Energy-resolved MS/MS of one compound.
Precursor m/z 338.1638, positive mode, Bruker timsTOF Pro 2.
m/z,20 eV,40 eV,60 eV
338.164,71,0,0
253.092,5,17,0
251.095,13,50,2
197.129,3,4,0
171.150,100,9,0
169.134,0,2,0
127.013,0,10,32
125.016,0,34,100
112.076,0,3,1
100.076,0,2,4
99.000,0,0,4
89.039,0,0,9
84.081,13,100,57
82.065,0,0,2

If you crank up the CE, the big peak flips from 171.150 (C9H19N2O+) to 125.016 (C7H6Cl+).
{"adduct": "[M+H]+", "formula": "C17H24ClN3O2", "smiles": "O=C(NCc1cccc(Cl)c1)N1CCCC1CN1CCOCC1"}
